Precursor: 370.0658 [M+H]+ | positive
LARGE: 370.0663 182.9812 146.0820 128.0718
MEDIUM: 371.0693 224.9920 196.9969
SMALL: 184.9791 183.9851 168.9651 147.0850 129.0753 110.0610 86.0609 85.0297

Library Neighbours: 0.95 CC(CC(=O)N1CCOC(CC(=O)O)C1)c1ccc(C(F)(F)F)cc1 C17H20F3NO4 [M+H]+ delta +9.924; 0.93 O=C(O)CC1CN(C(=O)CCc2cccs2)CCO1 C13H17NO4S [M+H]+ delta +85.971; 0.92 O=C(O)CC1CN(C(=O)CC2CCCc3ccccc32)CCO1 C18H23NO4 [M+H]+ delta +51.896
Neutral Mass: 369.0576
Formula: C16H20BrNO4
Smiles: CC(CC(=O)N1CCOC(CC(=O)O)C1)c1ccccc1Br
Instrument: Bruker timsTOF Pro 2
Collision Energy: 20 eV
Ccs: 171.2
